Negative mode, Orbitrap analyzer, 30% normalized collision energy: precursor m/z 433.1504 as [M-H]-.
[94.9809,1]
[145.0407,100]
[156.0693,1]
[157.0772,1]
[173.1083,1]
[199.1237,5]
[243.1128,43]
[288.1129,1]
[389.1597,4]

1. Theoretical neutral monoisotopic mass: 434.1590
2. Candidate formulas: C10H24ClF5N8O3 (-0.8 ppm), C23H22N4O5 (-3.1 ppm), C15H24ClFN8O4 (-3.8 ppm); 105 CHNOPSFCl formulas within 5 ppm
3. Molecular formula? C23H22N4O5
4. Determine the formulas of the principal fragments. 243.1128 C14H15N2O2-, 199.1237 C13H15N2-, 145.0407 C8H5N2O-
5. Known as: Tryptoquivaline Q
6. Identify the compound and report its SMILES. CC1(C)NC2N(C1=O)c1ccccc1C2(O)CC(C(=O)O)n1cnc2ccccc2c1=O
